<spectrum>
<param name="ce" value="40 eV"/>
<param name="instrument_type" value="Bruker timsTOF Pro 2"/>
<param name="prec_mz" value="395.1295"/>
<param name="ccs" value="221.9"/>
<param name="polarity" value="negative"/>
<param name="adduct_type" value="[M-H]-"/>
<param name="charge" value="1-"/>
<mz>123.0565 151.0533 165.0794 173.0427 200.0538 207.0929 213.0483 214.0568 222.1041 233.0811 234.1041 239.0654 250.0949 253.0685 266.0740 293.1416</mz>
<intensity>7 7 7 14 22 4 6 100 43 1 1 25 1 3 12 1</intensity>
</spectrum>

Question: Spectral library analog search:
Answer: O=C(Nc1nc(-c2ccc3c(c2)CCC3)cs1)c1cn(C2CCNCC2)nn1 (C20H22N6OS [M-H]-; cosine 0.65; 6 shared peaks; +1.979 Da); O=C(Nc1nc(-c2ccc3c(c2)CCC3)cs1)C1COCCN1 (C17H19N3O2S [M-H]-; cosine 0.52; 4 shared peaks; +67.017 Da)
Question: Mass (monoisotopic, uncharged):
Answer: 396.1368
Question: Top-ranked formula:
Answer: C19H20N6O2S
Question: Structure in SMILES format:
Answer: CN(C)C(=O)Cn1cc(C(=O)Nc2nc(-c3ccc4c(c3)CCC4)cs2)nn1
